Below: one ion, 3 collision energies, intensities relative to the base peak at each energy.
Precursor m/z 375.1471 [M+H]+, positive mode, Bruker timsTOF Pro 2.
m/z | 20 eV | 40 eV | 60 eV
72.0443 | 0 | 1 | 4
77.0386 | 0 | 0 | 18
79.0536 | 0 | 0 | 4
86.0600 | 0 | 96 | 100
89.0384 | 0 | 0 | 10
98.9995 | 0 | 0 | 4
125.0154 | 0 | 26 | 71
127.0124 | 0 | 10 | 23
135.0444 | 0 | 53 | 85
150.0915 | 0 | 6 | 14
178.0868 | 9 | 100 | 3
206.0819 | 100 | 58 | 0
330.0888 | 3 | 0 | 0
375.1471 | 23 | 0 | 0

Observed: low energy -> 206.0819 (C11H12NO3+) base peak; high energy -> 86.0600 (C4H8NO+) base peak.
{"formula": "C20H23ClN2O3", "smiles": "c1ccc(Cl)c(CN(CC)C(=O)c2ccccc2OCC(=O)N(C)C)c1", "name": "N-[(2-chlorophenyl)methyl]-2-[(dimethylcarbamoyl)methoxy]-N-ethylbenzamide"}
